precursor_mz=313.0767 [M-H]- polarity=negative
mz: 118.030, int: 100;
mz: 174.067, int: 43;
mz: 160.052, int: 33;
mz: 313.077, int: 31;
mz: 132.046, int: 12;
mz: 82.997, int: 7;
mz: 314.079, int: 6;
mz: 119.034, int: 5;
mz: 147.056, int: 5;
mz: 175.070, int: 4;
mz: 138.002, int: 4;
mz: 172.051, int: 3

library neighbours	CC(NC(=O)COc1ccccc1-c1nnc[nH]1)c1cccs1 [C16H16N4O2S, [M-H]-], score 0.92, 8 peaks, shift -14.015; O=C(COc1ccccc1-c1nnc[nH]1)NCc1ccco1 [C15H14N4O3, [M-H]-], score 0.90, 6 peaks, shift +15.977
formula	C15H14N4O2S
fragments	174.067 C9H8N3O-, 160.052 C8H6N3O-, 132.046 C8H6NO-, 118.030 C7H4NO-, 82.997 C4H3S-
smiles	O=C(COc1cccc(-c2nnc[nH]2)c1)NCc1cccs1
instrument	Bruker timsTOF Pro 2
collision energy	20/40/60 eV combined
ccs	180.6
